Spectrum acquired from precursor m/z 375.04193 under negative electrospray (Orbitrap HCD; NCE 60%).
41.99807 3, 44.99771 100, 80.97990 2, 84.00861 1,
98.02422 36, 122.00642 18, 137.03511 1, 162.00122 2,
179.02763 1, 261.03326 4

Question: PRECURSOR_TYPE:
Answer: [M+HCOO]-
Question: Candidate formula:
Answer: C13H15ClN2O4S
Question: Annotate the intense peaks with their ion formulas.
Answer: 261.03326 C12H9N2O3S-, 122.00642 C6H4NS-, 98.02422 C4H4NO2-
Question: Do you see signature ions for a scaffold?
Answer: 41.99807 = cyanate
Question: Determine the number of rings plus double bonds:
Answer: 7
Question: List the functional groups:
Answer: amide, imide, methoxy, thiophene, aryl chloride
Question: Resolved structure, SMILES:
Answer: COC(CNC(=O)CN1C(=O)CCC1=O)c1ccc(Cl)s1
